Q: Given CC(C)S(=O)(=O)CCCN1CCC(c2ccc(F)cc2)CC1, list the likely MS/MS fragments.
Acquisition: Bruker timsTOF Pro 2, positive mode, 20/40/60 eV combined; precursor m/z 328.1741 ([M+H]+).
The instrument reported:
328.175[100]
286.127[14]
220.150[13]
192.119[56]
178.103[10]
149.076[5]
121.045[5]
107.017[23]
